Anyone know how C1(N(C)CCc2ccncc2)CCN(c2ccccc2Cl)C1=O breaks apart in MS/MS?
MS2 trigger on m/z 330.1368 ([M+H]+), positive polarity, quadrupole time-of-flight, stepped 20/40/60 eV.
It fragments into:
72.0824 6 C4H10N+
106.0661 5 C7H8N+
111.0008 3 C6H4Cl+
130.0662 4 C9H8N+
138.0115 12 C7H5ClN+
166.0427 3 C9H9ClN+
194.0378 3 C10H9ClNO+
209.0850 16 C11H14ClN2+
225.0799 2 C11H14ClN2O+
237.0802 100 C12H14ClN2O+
Ion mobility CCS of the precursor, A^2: 173.1
